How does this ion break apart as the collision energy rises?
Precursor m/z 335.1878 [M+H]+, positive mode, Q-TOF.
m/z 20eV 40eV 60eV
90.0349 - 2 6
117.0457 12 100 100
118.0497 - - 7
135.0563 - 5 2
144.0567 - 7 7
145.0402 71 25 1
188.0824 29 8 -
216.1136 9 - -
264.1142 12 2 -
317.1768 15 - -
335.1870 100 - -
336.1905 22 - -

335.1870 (C20H23N4O+) rules the low-energy spectrum, and 117.0457 (C7H5N2+) rules the high-energy one.
Formula: C20H22N4O
Smiles: CCC1CN(c2ccccc2)CCN1C(=O)c1ccc2cc[nH]c2n1
